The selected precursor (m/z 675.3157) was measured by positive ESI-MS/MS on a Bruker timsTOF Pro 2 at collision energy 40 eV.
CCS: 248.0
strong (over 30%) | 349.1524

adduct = [2M+Na]+
formula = C19H22N2O3
fragments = 349.1524 C19H22N2NaO3+
